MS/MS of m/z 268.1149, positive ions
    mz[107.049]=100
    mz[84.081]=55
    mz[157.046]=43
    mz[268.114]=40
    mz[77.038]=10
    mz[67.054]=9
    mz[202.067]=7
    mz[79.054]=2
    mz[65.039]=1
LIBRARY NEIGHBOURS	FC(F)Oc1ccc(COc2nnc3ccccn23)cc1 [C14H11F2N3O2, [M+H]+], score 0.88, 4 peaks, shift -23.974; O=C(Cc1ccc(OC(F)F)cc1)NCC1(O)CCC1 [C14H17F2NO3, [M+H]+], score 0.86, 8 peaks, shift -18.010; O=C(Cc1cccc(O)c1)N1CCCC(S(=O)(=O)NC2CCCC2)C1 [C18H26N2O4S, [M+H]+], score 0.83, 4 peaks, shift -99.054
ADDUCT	[M+H-CH3OH]+
FORMULA	C15H19F2NO3
PRECURSOR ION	C14H16F2NO2+
SMILES	COCC1CCC1NC(=O)Cc1ccc(OC(F)F)cc1
INSTRUMENT	Bruker timsTOF Pro 2
COLLISION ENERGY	20/40/60 eV combined
CCS	158.6
